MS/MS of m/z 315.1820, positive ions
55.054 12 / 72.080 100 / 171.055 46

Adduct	[M+H]+
Formula	C17H22N4O2
Fragments	171.055 C10H7N2O+, 72.080 C4H10N+, 55.054 C4H7+
Smiles	N(C)(C)C(=O)Cn1ccc2cc(NC(=O)N3CCCC3)ccc21
Instrument	Orbitrap ID-X
Collision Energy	NCE 60
